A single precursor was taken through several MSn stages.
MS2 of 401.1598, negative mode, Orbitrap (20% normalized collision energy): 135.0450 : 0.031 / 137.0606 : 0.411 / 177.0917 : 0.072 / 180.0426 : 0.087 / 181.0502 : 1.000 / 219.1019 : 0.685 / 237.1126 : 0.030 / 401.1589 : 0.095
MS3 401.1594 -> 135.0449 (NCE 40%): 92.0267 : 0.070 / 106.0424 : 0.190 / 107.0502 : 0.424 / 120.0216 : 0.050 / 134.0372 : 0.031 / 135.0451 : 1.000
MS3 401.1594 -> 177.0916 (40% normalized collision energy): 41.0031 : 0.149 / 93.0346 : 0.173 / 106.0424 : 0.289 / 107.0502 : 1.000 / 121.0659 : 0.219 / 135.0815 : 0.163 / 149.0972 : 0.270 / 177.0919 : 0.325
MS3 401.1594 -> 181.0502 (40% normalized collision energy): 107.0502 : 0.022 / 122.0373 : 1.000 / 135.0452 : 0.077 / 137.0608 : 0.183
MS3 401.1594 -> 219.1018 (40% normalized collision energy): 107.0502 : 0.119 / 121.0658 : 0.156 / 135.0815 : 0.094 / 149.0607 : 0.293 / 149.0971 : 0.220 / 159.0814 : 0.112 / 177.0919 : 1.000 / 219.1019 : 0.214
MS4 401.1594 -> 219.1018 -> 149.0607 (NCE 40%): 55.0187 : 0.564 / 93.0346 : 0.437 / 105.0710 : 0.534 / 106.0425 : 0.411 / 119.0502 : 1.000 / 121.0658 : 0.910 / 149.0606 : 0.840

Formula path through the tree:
C22H25O7- -(C14H18O5)-> C8H7O2-
C22H25O7- -(C11H12O5)-> C11H13O2-
C22H25O7- -(C13H16O3)-> C9H9O4-
C22H25O7- -(C9H10O4)-> C13H15O3- -(C4H6O)-> C9H9O2-
ADDUCT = [M-H]-
FORMULA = C22H26O7
CLASS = Azaphilones
SMILES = CCCC1=CC2=C(CO1)C(=O)C(C)(O)C(OC(=O)c1c(C)cc(OC)cc1O)C2
